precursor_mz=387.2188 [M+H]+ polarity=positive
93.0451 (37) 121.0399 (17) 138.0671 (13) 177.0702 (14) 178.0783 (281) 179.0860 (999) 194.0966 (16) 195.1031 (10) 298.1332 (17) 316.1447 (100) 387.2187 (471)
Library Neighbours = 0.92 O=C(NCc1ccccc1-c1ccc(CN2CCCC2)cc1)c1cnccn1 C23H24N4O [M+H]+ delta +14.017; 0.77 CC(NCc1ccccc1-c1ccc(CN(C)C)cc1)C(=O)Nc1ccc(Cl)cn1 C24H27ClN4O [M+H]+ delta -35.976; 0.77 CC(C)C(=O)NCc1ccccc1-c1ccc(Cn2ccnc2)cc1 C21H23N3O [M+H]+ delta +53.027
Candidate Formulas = C24H26N4O (+2.2 ppm), C16H30F4N4S (-3.1 ppm), C17H36Cl2N2O3 (+3.2 ppm), C11H31ClN10OS (+6.1 ppm), C15H34N2O7S (+7.4 ppm); 63 CHNOPSFCl formulas within 10 ppm
Formula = C24H26N4O
Precursor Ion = C24H27N4O+
Fragments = 316.1447 C20H18N3O+, 179.0860 C14H11+, 178.0783 C14H10+, 93.0451 C5H5N2+
Neutral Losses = C4H9N (pyrrolidine) to 316.1447
Smiles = Cc1cnc(C(=O)NCc2ccccc2-c2ccc(CN3CCCC3)cc2)cn1
Instrument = Bruker timsTOF Pro 2
Collision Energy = 20/40/60 eV combined
Ccs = 191.9
